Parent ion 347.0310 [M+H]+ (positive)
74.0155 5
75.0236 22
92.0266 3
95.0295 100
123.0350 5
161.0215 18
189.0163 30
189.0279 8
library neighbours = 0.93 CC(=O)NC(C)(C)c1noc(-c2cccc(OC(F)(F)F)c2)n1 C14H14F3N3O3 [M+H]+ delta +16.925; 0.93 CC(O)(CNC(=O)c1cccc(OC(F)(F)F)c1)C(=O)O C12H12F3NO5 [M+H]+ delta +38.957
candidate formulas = C11H3F5N6O2 (-0.1 ppm), C13H9F3N2O4S (+0.6 ppm), C9H11ClF3N4O3P (+8.0 ppm), C15H8ClFN4O3 (-9.2 ppm); 140 CHNOPSFCl formulas within 10 ppm
formula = C13H9F3N2O4S
fragments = 189.0163 C8H4F3O2+; 161.0215 C7H4F3O+; 74.0155 C6H2+
smiles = COC(=O)c1cnc(NC(=O)c2ccc(OC(F)(F)F)cc2)s1
instrument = Bruker timsTOF Pro 2
collision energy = 60 eV
ccs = 174.9
